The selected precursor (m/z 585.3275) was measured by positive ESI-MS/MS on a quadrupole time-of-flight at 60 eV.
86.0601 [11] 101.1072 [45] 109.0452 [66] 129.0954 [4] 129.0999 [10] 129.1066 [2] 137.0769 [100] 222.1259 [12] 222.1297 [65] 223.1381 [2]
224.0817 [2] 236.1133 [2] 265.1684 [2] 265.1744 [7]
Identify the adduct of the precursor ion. [2M+H]+. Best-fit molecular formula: C16H21FN2O2. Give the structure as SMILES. CCC(C(=O)N1CCCNC(=O)C1C)c1ccc(F)cc1.
